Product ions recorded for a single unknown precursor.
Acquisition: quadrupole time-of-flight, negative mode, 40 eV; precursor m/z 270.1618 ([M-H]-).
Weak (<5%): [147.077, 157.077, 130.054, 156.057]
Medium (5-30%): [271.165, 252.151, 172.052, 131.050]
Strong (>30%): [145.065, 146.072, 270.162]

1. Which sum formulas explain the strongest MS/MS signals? 252.151 C16H18N3-, 172.052 C9H6N3O-, 146.072 C8H8N3-
2. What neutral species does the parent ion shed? H2O (water) to 252.151
3. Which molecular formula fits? C16H21N3O
4. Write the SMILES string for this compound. Cc1nc2cc(NC(=O)CCC3CCCC3)ccc2[nH]1
